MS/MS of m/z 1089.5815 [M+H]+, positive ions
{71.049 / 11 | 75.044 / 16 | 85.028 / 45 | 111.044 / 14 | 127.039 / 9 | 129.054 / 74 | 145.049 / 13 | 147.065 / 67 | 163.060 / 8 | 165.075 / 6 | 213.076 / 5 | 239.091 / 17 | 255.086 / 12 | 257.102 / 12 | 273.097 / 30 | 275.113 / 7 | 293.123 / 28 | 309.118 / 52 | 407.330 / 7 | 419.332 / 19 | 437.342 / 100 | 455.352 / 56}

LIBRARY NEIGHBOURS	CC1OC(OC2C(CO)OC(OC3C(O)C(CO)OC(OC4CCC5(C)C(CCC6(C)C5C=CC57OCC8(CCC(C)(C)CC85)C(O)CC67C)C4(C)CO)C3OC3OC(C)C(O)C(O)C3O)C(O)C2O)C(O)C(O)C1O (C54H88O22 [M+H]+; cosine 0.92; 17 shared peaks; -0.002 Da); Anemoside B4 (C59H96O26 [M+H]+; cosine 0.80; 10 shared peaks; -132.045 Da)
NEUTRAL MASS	1088.5767
FORMULA	C54H88O22
PRECURSOR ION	C54H89O22+
FRAGMENTS	147.065 C6H11O4+; 145.049 C6H9O4+; 129.054 C6H9O3+; 127.039 C6H7O3+; 111.044 C6H7O2+; 85.028 C4H5O2+; 75.044 C3H7O2+; 71.049 C4H7O+
SMILES	CC1OC(OC2C(OC3CCC4(C)C(CCC5(C)C4C=CC46OCC7(CCC(C)(C)CC74)C(OC4OC(C)C(O)C(O)C4O)CC56C)C3(C)CO)OC(CO)C(O)C2OC2OC(CO)C(O)C(O)C2O)C(O)C(O)C1O
INSTRUMENT	Orbitrap ID-X
COLLISION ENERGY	NCE 20%
